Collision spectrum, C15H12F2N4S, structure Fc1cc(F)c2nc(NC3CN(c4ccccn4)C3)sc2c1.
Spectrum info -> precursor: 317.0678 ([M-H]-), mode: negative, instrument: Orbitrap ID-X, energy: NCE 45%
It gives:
peak,m/z,intensità,assegnazione
1,93.045,13,C5H5N2-
2,169.987,2,C7H2F2NS-
3,184.003,27,C8H4F2NS-
4,184.998,8,C7H3F2N2S-
5,211.014,100,C9H5F2N2S-
